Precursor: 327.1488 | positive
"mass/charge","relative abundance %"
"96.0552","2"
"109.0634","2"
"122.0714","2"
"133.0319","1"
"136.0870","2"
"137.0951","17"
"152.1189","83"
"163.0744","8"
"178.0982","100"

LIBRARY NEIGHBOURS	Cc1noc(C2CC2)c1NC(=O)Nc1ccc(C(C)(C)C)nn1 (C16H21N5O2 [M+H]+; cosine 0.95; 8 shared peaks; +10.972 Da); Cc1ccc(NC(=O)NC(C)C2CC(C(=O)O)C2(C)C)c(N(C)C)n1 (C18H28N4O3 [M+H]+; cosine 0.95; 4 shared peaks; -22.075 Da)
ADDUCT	[M+H]+
CANDIDATE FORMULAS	C14H22N4O3S (+0.8 ppm), C11H23FN4O4S (-2.7 ppm), C17H18F4N2 (+2.8 ppm), C16H23ClN2O3 (+5.5 ppm), C12H19FN8S (-6.8 ppm); 42 CHNOPSFCl formulas within 10 ppm
FORMULA	C14H22N4O3S
FRAGMENTS	178.0982 C9H12N3O+; 152.1189 C8H14N3+
NAME	1-(6-tert-butylpyridazin-3-yl)-3-(3-methyl-1,1-dioxo-1lambda6-thiolan-3-yl)urea
SMILES	CC1(NC(=O)Nc2ccc(C(C)(C)C)nn2)CCS(=O)(=O)C1
INSTRUMENT	Bruker timsTOF Pro 2
COLLISION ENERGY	40 eV
CCS	178.8
